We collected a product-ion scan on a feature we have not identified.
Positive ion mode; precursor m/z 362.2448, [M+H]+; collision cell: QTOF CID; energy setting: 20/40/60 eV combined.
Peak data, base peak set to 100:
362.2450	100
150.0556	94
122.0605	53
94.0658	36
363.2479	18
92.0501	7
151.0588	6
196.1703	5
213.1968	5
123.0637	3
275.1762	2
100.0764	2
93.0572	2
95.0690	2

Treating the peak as [M+H]+ leaves a neutral of 362.2448 - 1.0073 = 361.2375 Da.
Within 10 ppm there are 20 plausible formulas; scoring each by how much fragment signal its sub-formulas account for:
C20H31N3O3 +2.7 ppm, 87%
C15H32ClN7O +5.1 ppm, 61%
C13H28FN9O2 +7.0 ppm, 48%
C20H31N3O3 is favoured by the fragmentation data (+2.7 ppm; RDBE 7).
Here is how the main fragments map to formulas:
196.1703 C12H22NO+, loss of C8H10N2O2
150.0556 C8H8NO2+, loss of C12H24N2O
122.0605 C7H8NO+, loss of C13H24N2O2
94.0658 C6H8N+, loss of C14H24N2O3
92.0501 C6H6N+, loss of C14H26N2O3
Fragment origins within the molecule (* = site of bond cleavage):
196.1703 *CC1(CN2CCOCC2)CCCCC1
150.0556 *C(=O)Cn1ccc(C)cc1=O
122.0605 *Cn1ccc(C)cc1=O
The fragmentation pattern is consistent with Cc1ccn(CC(=O)NCC2(CN3CCOCC3)CCCCC2)c(=O)c1, formula C20H31N3O3.
